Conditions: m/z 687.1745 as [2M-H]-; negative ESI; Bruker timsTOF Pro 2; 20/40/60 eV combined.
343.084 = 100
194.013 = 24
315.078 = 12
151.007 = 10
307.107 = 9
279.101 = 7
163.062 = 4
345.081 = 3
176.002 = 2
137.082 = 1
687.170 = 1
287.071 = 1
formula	C14H13ClN8O
fragments	343.084 C14H12ClN8O-; 307.107 C14H11N8O-; 163.062 C7H7N4O-
groups	amide, benzene ring, aryl chloride
smiles	O=C(NCc1nc(C2CC2)n[nH]1)c1ccc(-n2cnnn2)cc1Cl
